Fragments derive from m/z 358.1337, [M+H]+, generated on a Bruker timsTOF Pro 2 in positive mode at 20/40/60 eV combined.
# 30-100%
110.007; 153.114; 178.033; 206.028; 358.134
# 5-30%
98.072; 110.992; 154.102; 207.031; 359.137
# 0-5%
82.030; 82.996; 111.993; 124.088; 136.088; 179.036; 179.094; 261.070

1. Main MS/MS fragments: 206.028 C10H8NO2S+; 178.033 C9H8NOS+; 153.114 C7H13N4+
2. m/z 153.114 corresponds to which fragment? C7H13N4+
3. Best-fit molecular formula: C17H19N5O2S
4. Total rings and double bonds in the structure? 11
5. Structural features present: amide; thiophene
6. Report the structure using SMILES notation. Cc1nc(C)n(C2CN(C(=O)Cc3nc(-c4ccsc4)oc3C)C2)n1
